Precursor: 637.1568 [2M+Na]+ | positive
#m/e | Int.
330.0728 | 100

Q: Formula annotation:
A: C13H14ClN5O2
Q: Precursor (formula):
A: C26H28Cl2N10NaO4+
Q: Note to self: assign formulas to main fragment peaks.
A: 330.0728 C13H14ClN5NaO2+
Q: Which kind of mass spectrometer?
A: Bruker timsTOF Pro 2
Q: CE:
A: 20 eV
Q: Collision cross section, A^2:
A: 230.0
